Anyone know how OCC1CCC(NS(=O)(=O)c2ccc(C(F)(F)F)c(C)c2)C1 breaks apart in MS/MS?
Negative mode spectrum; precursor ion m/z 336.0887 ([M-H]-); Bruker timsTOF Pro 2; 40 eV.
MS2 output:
m/z	I
134.0408	1.00
238.0163	0.75
232.1149	0.61
174.0539	0.54
154.0471	0.48
336.0899	0.41
202.1041	0.23
334.0745	0.18
Ion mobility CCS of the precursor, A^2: 171.8
